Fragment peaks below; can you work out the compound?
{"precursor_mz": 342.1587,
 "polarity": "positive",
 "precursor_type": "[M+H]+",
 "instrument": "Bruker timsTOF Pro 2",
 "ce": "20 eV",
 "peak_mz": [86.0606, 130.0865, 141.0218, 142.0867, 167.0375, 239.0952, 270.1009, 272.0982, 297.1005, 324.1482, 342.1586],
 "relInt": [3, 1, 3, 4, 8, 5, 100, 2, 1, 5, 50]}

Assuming [M+H]+, subtracting the adduct gives 342.1587 - 1.0073 = 341.1514 Da for the neutral.
Mass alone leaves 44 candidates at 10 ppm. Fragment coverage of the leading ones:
C13H27NO7S +1.8 ppm, 98%
C16H24ClN3O3 +2.4 ppm, 98%
C15H24N3O4P +2.9 ppm, 98%
C12H17F2N9O -2.9 ppm, 98%
C17H19N5O3 +7.7 ppm, 98%
Fragment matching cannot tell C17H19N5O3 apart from C16H24ClN3O3; the correct formula is C16H24ClN3O3 (+2.4 ppm, RDBE 6).
Fragment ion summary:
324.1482 C16H23ClN3O2+, loss of water (H2O)
270.1009 C12H17ClN3O2+, loss of C4H8O
239.0952 C12H16ClN2O+, loss of C4H9NO2
167.0375 C8H8ClN2+, loss of C8H17NO3
142.0867 C7H12NO2+, loss of C9H13ClN2O
86.0606 C4H8NO+, loss of C12H17ClN2O2
Note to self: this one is CN(C)C(=O)COCC1CN(c2ncccc2Cl)CC(C)(C)O1, C16H24ClN3O3.
